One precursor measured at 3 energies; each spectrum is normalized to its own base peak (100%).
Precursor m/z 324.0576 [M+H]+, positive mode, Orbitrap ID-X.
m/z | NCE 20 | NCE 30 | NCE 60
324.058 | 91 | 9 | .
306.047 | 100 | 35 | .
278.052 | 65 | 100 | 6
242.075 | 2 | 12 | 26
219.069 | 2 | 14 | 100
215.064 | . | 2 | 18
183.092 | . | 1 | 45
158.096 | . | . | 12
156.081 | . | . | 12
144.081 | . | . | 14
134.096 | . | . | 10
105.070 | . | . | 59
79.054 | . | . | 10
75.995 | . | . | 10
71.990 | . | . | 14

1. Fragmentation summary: 306.047 C14H13ClN3OS+, 278.052 C13H13ClN3S+, 242.075 C13H12N3S+, 215.064 C12H11N2S+, 183.092 C12H11N2+, 105.070 C8H9+
2. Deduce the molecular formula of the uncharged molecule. C14H14ClN3O2S
3. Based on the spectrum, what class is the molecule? Organosulfur compounds > Thioethers > Aryl thioethers
4. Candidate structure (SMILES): Cc1cccc(Nc2cc(Cl)nc(SCC(=O)O)n2)c1C
5. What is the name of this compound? Pirinixic acid
